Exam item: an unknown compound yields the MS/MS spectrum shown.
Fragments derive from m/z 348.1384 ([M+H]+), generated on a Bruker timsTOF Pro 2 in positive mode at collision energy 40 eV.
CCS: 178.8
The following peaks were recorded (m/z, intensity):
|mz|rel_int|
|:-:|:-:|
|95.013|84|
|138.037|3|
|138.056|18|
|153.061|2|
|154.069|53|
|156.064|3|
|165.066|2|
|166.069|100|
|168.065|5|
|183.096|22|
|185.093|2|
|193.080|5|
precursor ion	C17H22N3O3S+
fragments	193.080 C10H13N2S+; 183.096 C9H15N2S+; 168.065 C8H10NO3+; 166.069 C9H12NS+; 154.069 C8H12NS+; 138.056 C7H8NO2+; 138.037 C7H8NS+; 95.013 C5H3O2+
formula	C17H21N3O3S
rdbe	9
groups	amide, furan, thiazole
smiles	C1CCc2sc(CCNC(=O)C(C)NC(=O)c3ccoc3)nc2C1
